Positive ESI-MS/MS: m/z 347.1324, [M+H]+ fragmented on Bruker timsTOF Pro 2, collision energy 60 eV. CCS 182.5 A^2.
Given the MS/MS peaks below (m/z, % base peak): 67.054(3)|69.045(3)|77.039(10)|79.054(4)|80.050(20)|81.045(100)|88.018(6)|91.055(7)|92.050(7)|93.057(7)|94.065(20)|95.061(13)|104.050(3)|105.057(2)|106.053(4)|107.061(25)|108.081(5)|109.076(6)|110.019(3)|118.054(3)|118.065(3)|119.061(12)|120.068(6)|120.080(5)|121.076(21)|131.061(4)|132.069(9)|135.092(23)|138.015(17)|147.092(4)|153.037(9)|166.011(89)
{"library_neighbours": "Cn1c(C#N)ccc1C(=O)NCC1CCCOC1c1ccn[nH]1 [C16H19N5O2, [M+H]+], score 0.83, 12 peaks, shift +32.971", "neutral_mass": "346.1241", "candidate_formulas": "C17H16F2N4O2 (+2.9 ppm), C12H23FO10 (-6.9 ppm), C12H14F4N8 (-7.6 ppm), C10H22N2O11 (+8.0 ppm); 78 CHNOPSFCl formulas within 10 ppm", "formula": "C17H16F2N4O2", "fragments": "166.011 C8H2F2NO+; 107.061 C6H7N2+; 81.045 C4H5N2+", "smiles": "N#Cc1cc(F)c(C(=O)NCC2CCCOC2c2ccn[nH]2)c(F)c1"}
